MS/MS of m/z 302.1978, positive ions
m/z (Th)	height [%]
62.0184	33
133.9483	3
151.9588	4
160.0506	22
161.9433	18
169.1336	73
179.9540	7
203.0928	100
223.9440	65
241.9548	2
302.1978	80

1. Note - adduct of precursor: [M+H]+
2. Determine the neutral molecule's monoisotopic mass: 301.1903
3. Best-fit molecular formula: C16H23N5O
4. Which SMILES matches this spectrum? CC1CCCN(CCNC(=O)c2c(N)nn3ccccc23)C1
5. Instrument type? Orbitrap ID-X
6. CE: NCE 20%
